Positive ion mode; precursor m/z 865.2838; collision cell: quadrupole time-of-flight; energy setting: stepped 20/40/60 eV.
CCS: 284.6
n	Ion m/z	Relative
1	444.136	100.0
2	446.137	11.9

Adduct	[2M+Na]+
Neutral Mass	421.1460
Formula	C23H23N3O3S
